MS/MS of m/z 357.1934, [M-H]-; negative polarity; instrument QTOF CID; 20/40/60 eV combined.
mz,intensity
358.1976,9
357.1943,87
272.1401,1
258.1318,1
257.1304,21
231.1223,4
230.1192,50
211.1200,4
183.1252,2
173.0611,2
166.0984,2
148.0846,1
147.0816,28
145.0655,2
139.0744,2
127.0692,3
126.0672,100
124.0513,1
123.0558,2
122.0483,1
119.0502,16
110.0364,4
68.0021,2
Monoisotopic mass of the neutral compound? 358.2005. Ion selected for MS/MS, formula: C19H25N4O3-. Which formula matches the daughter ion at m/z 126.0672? C5H8N3O-. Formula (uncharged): C19H26N4O3. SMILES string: CN(C)Cc1nc(C(C)(C)NC(=O)C2CCCc3c(O)cccc32)no1.
